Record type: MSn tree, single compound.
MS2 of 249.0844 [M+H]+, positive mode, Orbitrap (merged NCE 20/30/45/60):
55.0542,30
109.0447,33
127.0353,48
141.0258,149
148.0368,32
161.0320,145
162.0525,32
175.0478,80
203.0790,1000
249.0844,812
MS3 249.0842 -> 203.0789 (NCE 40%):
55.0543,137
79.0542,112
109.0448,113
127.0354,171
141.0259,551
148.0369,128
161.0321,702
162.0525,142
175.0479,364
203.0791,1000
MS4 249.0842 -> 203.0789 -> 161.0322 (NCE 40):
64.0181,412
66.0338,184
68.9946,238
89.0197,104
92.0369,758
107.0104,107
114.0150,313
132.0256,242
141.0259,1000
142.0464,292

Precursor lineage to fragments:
C10H12F3N2O2+ -(CH2O2)-> C9H10F3N2+ -(C3H6)-> C6H4F3N2+
Formula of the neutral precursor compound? C10H11F3N2O2. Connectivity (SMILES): O=C(O)Cn1nc(C(F)(F)F)c2c1CCCC2.
